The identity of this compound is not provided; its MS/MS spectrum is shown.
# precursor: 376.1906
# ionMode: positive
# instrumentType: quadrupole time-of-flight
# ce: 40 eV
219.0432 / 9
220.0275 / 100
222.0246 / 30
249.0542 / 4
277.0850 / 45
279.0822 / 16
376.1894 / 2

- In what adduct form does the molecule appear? [M+H]+
- Calc. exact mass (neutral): 375.1826
- Best-matching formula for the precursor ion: C19H27ClN5O+
- Fragment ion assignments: 277.0850 C13H14ClN4O+, 220.0275 C10H7ClN3O+, 219.0432 C10H8ClN4+
- What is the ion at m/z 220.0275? C10H7ClN3O+
- Product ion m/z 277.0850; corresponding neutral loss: C6H13N
- Molecular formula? C19H26ClN5O
- Total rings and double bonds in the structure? 9
- Contained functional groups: amide, tertiary amine, benzene ring, piperidine, aryl chloride
- SMILES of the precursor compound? Cc1nn(-c2cccc(Cl)c2)nc1C(=O)NCCCN1CCCC(C)C1
